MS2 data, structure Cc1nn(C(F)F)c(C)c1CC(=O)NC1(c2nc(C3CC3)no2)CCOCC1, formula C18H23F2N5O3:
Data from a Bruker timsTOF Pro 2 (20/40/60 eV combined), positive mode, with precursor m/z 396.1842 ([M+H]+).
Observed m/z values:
(396.1847,10) <C18H24F2N5O3+>
(376.1783,100) <C18H23FN5O3+>
(356.1721,6) <C18H22N5O3+>
(333.1720,3)
(303.1626,3)
(286.1363,4) <C13H18F2N3O2+>
(266.1303,2) <C13H17FN3O2+>
(210.1240,2) <C10H16N3O2+>
(206.1097,2)
(204.0947,2) <C8H12F2N3O+>
(193.0978,6)
(187.0685,8) <C8H9F2N2O+>
(184.0888,2)
(163.0876,2)
(159.0733,74) <C7H9F2N2+>
(137.0716,2)
(109.0766,34) <C6H9N2+>
(100.0764,20) <C5H10NO+>
